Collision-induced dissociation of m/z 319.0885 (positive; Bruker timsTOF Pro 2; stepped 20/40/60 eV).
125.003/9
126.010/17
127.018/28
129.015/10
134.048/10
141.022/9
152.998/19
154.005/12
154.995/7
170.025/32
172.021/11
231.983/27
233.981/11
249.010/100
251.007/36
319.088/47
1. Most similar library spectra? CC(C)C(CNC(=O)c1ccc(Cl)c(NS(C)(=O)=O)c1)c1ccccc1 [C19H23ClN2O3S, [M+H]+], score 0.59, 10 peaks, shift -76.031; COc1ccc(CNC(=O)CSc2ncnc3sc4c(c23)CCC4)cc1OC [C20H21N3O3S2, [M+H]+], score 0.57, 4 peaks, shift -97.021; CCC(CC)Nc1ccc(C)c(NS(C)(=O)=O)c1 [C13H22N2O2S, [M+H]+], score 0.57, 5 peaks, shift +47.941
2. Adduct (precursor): [M+H]+
3. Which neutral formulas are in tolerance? C10H22O7S2 (+1.7 ppm), C13H19ClN2O3S (+2.3 ppm), C10H15ClN6O4 (-9.8 ppm); 77 CHNOPSFCl formulas within 10 ppm
4. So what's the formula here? C13H19ClN2O3S
5. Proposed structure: CC(C)C(C)NC(=O)c1ccc(Cl)c(NS(C)(=O)=O)c1
